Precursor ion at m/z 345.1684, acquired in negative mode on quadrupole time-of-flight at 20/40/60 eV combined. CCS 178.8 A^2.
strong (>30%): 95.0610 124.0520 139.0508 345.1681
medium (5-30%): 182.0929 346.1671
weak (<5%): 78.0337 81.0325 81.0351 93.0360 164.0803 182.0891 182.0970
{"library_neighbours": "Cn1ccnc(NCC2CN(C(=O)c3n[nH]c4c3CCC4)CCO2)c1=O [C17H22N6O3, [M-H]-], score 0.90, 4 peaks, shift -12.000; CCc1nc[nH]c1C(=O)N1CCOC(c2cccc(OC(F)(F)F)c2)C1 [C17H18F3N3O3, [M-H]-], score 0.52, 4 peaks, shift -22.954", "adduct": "[M-H]-", "candidate_formulas": "C18H25F3O3 (+0.3 ppm), C16H27F5S (+0.9 ppm), C16H22N6O3 (+1.0 ppm), C10H28Cl2N8O (-1.8 ppm); 48 CHNOPSFCl formulas within 10 ppm", "formula": "C16H22N6O3", "precursor_ion": "C16H21N6O3-", "smiles": "CCc1cc(C(=O)N2CCOC(CNc3nccn(C)c3=O)C2)[nH]n1"}
